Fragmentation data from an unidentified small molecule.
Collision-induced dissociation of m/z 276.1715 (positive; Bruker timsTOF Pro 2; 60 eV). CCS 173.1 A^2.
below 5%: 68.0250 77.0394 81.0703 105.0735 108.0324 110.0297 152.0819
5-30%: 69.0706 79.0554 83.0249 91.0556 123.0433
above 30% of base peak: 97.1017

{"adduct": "[M+H]+", "precursor_ion": "C15H22N3O2+", "fragments": "152.0819 C7H10N3O+; 97.1017 C7H13+; 83.0249 C3H3N2O+; 79.0554 C6H7+; 69.0706 C5H9+", "formula": "C15H21N3O2", "rdbe": "7", "smiles": "C1CCC(C)(C)C1c1nc(-c2coc(CCC)n2)no1"}
